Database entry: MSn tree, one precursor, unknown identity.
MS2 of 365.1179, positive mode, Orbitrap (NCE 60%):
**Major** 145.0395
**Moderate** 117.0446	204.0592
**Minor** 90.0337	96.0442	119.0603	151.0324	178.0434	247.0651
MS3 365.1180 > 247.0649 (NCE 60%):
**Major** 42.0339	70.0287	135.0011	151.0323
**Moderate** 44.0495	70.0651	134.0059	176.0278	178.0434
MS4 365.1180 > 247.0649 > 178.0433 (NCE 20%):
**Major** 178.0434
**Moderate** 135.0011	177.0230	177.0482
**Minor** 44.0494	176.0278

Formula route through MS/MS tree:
C18H17N6OS+ -(C7H6N2)-> C11H11N4OS+ -(C3H3NO)-> C8H8N3S+
ADDUCT: [M+H]+
FORMULA: C18H16N6OS
SMILES: c12sccc1ncnc2N1CCN(C(=O)c2cnc3ccccn23)CC1
